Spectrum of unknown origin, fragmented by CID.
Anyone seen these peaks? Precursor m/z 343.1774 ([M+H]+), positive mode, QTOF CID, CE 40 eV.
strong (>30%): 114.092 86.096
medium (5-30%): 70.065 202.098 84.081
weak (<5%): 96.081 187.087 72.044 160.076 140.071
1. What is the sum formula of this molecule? C18H22N4O3
2. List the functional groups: lactam; tertiary amine; benzene ring; morpholine
3. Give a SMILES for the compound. CC1CN(C)CC(c2nc(-c3cccc(N4CCCC4=O)c3)no2)O1
4. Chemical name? 1-(3-{5-[(2R,6R)-4,6-dimethylmorpholin-2-yl]-1,2,4-oxadiazol-3-yl}phenyl)pyrrolidin-2-one
